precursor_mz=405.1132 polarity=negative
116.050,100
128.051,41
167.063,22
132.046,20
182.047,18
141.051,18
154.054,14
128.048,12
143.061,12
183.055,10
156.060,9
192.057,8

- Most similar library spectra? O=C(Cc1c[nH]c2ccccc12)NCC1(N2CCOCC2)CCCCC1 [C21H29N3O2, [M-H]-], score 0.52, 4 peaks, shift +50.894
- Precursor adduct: [M-H]-
- What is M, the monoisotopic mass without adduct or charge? 406.1197
- Formulas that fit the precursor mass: C22H19ClN4O2 (+2.0 ppm), C14H26ClF2N2O5P (-7.7 ppm), C12H14F4N10O2 (-8.0 ppm); 188 CHNOPSFCl formulas within 10 ppm
- Provide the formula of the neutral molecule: C22H19ClN4O2
- Exercise: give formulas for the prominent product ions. 154.054 C10H6N2-, 128.051 C9H6N-, 116.050 C8H6N-
- Predicted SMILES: O=C(Cc1c[nH]c2ccccc12)N(Cc1nnc(-c2ccccc2Cl)o1)C1CC1
- Compound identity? N-{[5-(2-chlorophenyl)-1,3,4-oxadiazol-2-yl]methyl}-N-cyclopropyl-2-(1H-indol-3-yl)acetamide
- Which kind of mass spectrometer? Bruker timsTOF Pro 2
- Energy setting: 60 eV
- CCS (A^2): 190.1
